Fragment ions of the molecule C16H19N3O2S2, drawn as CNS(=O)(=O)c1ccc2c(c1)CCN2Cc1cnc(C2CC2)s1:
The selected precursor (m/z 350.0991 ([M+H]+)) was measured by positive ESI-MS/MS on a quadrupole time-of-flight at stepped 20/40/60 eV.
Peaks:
+++ (> 30 %): 138.038 [C7H8NS+] 225.070 [C10H13N2O2S+] 255.095 [C15H15N2S+] 319.057 [C15H15N2O2S2+] | ++ (5–30 %): 105.058 126.038 [C6H8NS+] 130.066 [C9H8N+] 131.074 [C9H9N+] 271.090
